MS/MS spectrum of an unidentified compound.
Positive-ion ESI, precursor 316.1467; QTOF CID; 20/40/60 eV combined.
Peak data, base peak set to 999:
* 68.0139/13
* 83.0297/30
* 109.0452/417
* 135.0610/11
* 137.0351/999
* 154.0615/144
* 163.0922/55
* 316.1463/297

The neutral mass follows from [M+H]+ as 316.1467 - 1.0073 = 315.1394 Da.
Taking C17H18FN3O2 from the 36 candidates at 10 ppm (+3.5 ppm error, RDBE 10).
The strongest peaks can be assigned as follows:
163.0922 C11H12F+, loss of C6H7N3O2
154.0615 C6H8N3O2+, loss of C11H11F
137.0351 C6H5N2O2+, loss of C11H14FN
109.0452 C7H6F+, loss of C10H13N3O2; fluorobenzyl
The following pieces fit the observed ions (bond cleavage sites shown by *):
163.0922 *CC1(c2cccc(F)c2)CCC1
154.0615 *NC(=O)c1cc2n(n1)CCO2
137.0351 *C(=O)c1cc2n(n1)CCO2
It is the C17H18FN3O2 compound drawn as O=C(NCC1(c2cccc(F)c2)CCC1)c1cc2n(n1)CCO2.
